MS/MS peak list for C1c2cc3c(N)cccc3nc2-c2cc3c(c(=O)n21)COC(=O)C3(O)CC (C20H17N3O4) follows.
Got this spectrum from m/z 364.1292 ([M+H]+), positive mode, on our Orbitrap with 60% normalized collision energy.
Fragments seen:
Intense, >30% at m/z 183.0792, 234.1027 [C15H12N3+], 235.1105, 236.1184 [C15H14N3+], 263.1053, 264.1132 [C16H14N3O+], 320.1392 [C19H18N3O2+].
Moderate, 5-30% at m/z 57.0335 [C3H5O+], 196.0869, 219.0918 [C15H11N2+], 220.0873 [C14H10N3+], 221.0939, 221.1083, 250.0975 [C15H12N3O+], 262.0977 [C16H12N3O+], 292.1446 [C18H18N3O+].
